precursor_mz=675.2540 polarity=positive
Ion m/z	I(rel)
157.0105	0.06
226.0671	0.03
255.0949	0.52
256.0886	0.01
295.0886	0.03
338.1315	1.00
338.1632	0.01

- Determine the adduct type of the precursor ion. [2M+H]+
- Molecular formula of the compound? C16H17F2N3O3
- Structure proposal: Cc1cc(CN2CCN(C(=O)c3c(F)ccc(O)c3F)CC2)on1
- Instrument: Bruker timsTOF Pro 2
- Energy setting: 20/40/60 eV combined
- CCS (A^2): 234.5
